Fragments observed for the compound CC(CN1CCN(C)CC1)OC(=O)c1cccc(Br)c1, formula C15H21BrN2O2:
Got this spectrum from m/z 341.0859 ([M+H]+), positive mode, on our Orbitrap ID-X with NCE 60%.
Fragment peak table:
Abundant: [70.0648 [C4H8N+], 182.9437 [C7H4BrO+]]
Less abundant: [42.0336 [C2H4N+], 56.0492 [C3H6N+], 98.0835 [C5H10N2+], 98.0960 [C6H12N+], 141.1382 [C8H17N2+], 172.9595 [C6H6BrO+]]
